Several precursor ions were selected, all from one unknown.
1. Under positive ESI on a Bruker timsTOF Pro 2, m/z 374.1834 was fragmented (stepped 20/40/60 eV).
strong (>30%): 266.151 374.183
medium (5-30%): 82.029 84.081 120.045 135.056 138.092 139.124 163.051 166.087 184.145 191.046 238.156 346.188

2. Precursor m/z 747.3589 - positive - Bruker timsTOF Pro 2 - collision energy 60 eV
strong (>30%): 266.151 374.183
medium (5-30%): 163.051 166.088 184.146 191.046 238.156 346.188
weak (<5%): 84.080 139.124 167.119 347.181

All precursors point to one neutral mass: 373.1761 from 374.1834 as [M+H]+, 373.1758 from 747.3589 as [2M+H]+.
Formula	C18H23N5O4
Fragments	from the [M+H]+ precursor, 346.188 C17H24N5O3+; 184.145 C9H18N3O+; 163.051 C8H7N2O2+; 120.045 C7H6NO+; 84.081 C5H10N+
Smiles	O=C(CCc1nc(-c2ccco2)no1)N1CCCC(N2CCNCC2=O)C1
